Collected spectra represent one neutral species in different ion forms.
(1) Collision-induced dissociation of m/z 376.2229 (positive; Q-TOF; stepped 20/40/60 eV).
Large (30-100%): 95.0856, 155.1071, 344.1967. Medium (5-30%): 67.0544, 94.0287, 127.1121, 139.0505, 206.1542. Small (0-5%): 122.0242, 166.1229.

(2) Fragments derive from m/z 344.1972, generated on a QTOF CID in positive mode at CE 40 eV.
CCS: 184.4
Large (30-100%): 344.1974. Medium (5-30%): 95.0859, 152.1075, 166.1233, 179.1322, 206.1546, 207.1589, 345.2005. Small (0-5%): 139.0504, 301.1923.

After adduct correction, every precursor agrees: 375.2156 from 376.2229 as [M+H]+; 375.2161 from 344.1972 as [M+H-CH3OH]+.
{"formula": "C20H29N3O4", "fragments": "from the [M+H]+ precursor, 344.1967 C19H26N3O3+, 155.1071 C9H15O2+, 139.0505 C6H7N2O2+, 127.1121 C8H15O+, 95.0856 C7H11+", "name": "4-({1-[1-(2-methoxyethyl)cyclopentanecarbonyl]piperidin-4-yl}oxy)pyridine-2-carboxamide", "smiles": "COCCC1(C(=O)N2CCC(Oc3ccnc(C(N)=O)c3)CC2)CCCC1"}
